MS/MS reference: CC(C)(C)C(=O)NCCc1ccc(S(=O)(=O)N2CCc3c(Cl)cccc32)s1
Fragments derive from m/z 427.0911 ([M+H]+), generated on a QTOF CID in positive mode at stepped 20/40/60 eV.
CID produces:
HIGH (over 30%)	152.027 153.035
MID (5 to 30%)	117.058 210.096 215.989 427.093
LOW (up to 5%)	276.074 343.034
